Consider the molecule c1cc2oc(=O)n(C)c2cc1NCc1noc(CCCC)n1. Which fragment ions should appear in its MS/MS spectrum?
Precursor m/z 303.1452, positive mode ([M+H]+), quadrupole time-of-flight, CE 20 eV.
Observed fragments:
INTENSE: 175.0984 219.0881 259.1558
MODERATE: 175.0508 177.0667 202.0615 241.1453 246.1246 303.1455
CCS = 176.0
